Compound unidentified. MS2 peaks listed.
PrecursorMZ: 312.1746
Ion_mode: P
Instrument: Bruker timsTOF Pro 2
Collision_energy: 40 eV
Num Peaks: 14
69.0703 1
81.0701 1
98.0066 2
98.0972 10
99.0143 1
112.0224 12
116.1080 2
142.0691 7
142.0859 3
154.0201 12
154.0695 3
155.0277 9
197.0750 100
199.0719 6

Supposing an [M+H]+ ion, M works out to 312.1746 - 1.0073 = 311.1673 Da.
Within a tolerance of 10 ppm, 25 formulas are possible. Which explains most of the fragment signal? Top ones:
C15H25N3O2S +1.8 ppm, 97%
C13H27FNO4P +3.7 ppm, 82%
C10H26ClN7S +4.6 ppm, 84%
C8H22FN9OS +6.8 ppm, 91%
Fragment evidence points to C15H25N3O2S; deviation +1.8 ppm, 5 rings plus double bonds.
Formulas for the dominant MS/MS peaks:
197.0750 C9H13N2OS+, loss of C6H13NO
155.0277 C6H7N2OS+, loss of C9H19NO
154.0201 C6H6N2OS+, loss of C9H20NO
112.0224 C5H6NS+, loss of C10H20N2O2
98.0972 C6H12N+, loss of C9H14N2O2S
Q: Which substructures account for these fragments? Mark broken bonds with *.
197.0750 *C(=O)NCc1cnc(CC(C)C)s1
155.0277 *Cc1ncc(CNC(*)=O)s1
154.0201 *Cc1ncc(CNC(*)=O)s1
112.0224 *Cc1cnc(C*)s1
Everything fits 3-(1-hydroxyethyl)-N-{[2-(2-methylpropyl)-1,3-thiazol-5-yl]methyl}pyrrolidine-1-carboxamide, C15H25N3O2S, SMILES CC(C)Cc1ncc(CNC(=O)N2CCC(C(C)O)C2)s1.
